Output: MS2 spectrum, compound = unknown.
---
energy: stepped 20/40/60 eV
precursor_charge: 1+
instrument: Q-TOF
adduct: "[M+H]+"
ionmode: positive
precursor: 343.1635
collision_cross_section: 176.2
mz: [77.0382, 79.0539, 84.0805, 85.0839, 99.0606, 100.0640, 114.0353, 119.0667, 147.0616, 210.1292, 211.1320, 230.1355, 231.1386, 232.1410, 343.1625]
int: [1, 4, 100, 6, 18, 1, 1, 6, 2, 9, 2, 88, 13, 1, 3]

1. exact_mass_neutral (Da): 342.1555
2. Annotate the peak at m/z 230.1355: C12H18F2NO+
3. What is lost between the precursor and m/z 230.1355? C5H4FNO
4. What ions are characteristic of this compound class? 84.0805 = tetrahydropyridinium (piperidine type)
5. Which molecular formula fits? C17H21F3N2O2
6. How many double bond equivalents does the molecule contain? 7
7. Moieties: amide, pyridine, piperidine, aryl fluoride
8. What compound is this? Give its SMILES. C1C(C(=O)N2CCCC(Oc3ncccc3F)C2)CCCC1(F)F
